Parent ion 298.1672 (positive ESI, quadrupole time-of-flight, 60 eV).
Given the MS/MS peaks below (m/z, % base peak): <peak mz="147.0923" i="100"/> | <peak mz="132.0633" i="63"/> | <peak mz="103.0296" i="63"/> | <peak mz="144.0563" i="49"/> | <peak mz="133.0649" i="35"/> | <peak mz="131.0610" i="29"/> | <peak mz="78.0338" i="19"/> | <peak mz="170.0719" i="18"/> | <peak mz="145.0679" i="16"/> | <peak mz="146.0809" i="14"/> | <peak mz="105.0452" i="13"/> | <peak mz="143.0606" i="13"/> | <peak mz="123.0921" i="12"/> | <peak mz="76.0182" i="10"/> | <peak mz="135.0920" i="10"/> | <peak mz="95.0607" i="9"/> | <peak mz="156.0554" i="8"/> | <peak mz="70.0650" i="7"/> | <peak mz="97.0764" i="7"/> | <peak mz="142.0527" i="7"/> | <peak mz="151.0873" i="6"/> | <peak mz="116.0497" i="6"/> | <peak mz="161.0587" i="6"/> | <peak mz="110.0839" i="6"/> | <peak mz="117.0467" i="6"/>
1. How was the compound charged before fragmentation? [M+H]+
2. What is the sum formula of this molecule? C16H19N5O
3. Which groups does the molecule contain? methoxy; aniline nitrogen; nitrile; pyridine; pyrrolidine; imidazole
4. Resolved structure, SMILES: COC1CC(c2nc(C)c(C)[nH]2)N(c2ncccc2C#N)C1
